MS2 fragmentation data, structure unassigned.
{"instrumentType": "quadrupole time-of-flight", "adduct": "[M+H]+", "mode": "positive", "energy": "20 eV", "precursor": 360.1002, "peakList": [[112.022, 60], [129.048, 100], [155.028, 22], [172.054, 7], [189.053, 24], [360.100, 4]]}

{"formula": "C15H16F3N3O2S", "smiles": "Cc1cnc(CNC(=O)NC(C)c2ccc(OC(F)(F)F)cc2)s1", "name": "3-[(5-methyl-1,3-thiazol-2-yl)methyl]-1-[(1S)-1-[4-(trifluoromethoxy)phenyl]ethyl]urea"}
